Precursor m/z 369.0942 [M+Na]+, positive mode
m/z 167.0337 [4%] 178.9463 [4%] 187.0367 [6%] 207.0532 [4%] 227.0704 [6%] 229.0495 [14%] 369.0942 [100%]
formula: C18H18O7
fragments: 227.0704 C14H11O3+; 187.0367 C9H8NaO3+; 167.0337 C8H7O4+
smiles: c1(C)cc(O)c(C(=O)c2c(OC)cc(O)cc2C(=O)OC)c(OC)c1
name: Monomethylsulochrin
instrument: Orbitrap ID-X
collision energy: stepped or merged NCE 20/30/60
